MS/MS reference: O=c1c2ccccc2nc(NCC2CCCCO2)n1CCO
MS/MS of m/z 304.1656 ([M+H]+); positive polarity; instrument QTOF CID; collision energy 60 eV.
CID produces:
90.034 = 0.51
117.045 = 0.03 <C7H5N2+>
118.029 = 0.04
145.040 = 0.05 <C8H5N2O+>
146.024 = 1.00
189.066 = 0.04 <C10H9N2O2+>
Collision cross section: 175.1
